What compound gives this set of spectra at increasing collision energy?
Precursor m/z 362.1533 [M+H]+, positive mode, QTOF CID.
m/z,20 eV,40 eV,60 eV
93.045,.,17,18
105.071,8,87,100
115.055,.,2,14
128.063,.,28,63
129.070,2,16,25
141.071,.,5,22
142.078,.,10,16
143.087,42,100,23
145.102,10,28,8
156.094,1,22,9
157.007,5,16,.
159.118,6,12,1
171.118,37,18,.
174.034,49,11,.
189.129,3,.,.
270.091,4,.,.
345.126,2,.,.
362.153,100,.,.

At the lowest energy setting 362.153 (C18H24N3O3S+) is the base peak; at the highest, 105.071 (C8H9+) is.
Q: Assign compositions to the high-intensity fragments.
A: 171.118 C13H15+, 159.118 C12H15+, 157.007 C5H5N2O2S+, 156.094 C12H12+, 145.102 C11H13+, 143.087 C11H11+, 142.078 C11H10+, 141.071 C11H9+
Q: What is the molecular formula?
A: C18H23N3O3S
Q: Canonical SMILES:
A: Cc1ccccc1C1(CNc2ncccc2S(N)(=O)=O)CCOCC1
